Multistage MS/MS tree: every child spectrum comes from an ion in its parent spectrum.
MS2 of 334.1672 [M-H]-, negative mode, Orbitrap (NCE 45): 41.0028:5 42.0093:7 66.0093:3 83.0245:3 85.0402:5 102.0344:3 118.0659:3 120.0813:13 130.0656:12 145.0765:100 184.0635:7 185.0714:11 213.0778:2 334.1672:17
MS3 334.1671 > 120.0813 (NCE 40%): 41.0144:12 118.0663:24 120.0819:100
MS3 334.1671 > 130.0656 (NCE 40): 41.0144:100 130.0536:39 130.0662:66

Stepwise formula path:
C19H20N5O- -(C11H10N4O)-> C8H10N-
C19H20N5O- -(C10H12N4O)-> C9H8N-
{"formula": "C19H21N5O", "smiles": "Cc1ccc(Nc2n[nH]nc2C(=O)N(C)Cc2ccccc2)cc1C"}
